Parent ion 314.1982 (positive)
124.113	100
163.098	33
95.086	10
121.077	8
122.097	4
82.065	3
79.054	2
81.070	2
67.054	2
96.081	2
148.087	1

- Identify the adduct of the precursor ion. [M+H]+
- Possible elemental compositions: C14H24FN5O2 (-1.5 ppm), C17H23N5O (+2.1 ppm), C11H25F2N5O3 (-5.2 ppm), C16H27NO5 (+6.4 ppm), C12H29FN3O3P (-6.8 ppm); 17 CHNOPSFCl formulas within 10 ppm
- Formula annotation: C17H23N5O
- Peak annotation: 163.098 C8H11N4+; 124.113 C8H14N+; 122.097 C8H12N+; 121.077 C7H9N2+; 95.086 C7H11+
- Substructures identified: secondary amine; pyridine; pyrrolidine
- Proposed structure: CN(C)c1ccc(-c2noc(C34CCCCC3NCC4)n2)nc1
- Which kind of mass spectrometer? Bruker timsTOF Pro 2
- Which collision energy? 40 eV
- Collision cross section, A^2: 182.4
